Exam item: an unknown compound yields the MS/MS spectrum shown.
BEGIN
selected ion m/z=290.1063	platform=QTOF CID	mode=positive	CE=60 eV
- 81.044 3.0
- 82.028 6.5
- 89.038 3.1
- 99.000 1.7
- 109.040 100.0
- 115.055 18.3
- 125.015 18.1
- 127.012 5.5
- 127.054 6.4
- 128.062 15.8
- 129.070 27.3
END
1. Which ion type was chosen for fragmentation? [M+H]+
2. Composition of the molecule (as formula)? C15H16ClN3O
3. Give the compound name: 4-[2-(4-chlorophenyl)pyrrolidine-1-carbonyl]-1-methyl-1H-pyrazole
4. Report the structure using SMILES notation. Cn1cc(C(=O)N2CCCC2c2ccc(Cl)cc2)cn1
